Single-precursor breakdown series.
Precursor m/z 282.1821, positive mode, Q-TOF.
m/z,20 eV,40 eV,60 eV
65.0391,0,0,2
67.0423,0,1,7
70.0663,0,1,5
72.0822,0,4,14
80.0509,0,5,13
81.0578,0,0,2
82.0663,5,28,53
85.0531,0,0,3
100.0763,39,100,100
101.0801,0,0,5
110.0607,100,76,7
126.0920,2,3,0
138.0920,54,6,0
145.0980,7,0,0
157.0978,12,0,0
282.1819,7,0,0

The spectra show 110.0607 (C6H8NO+) as the strongest signal at low energy, with 100.0763 (C5H10NO+) taking its place at high energy.
Which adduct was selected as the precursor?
[M+H]+
Assign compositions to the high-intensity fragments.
157.0978 C7H13N2O2+; 138.0920 C8H12NO+; 110.0607 C6H8NO+; 100.0763 C5H10NO+; 82.0663 C5H8N+; 80.0509 C5H6N+; 72.0822 C4H10N+
Anyone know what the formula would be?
C14H23N3O3
Output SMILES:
CCc1noc(CC)c1CNC(=O)C1NCCOC1C
Record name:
(2R,3S)-N-[(3,5-diethyl-1,2-oxazol-4-yl)methyl]-2-methylmorpholine-3-carboxamide
